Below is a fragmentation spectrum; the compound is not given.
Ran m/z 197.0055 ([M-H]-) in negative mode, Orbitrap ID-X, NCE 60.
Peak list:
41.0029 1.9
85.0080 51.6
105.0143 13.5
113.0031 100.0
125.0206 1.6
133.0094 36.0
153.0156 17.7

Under [M-H]-, neutral M equals 197.0055 + 1.0073 = 198.0128 Da.
Formula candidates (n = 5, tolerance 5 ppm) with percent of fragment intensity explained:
C9H4F2O3 -0.4 ppm, 100%
C6H9Cl2FN2 +0.5 ppm, 16%
C7H6F4S +0.7 ppm, 1%
C5H3FN6S +1.9 ppm, 23%
C4H5ClF2N4O +3.9 ppm, 91%
A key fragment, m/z 153.0156, matches C8H3F2O- derived from C9H4F2O3 and has no counterpart in C4H5ClF2N4O.
C9H4F2O3 accounts for the largest share of fragment intensity and is selected (-0.4 ppm, RDBE 7).
Top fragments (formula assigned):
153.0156 C8H3F2O-, loss of carbon dioxide (CO2)
133.0094 C8H2FO-, loss of CHFO2
113.0031 C8HO-, loss of CH2F2O2
105.0143 C7H2F-, loss of C2HFO3
Observed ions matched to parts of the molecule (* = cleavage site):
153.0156 *c1coc2cc(F)cc(F)c12
This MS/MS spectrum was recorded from O=C(O)c1coc2cc(F)cc(F)c12, which has the formula C9H4F2O3.
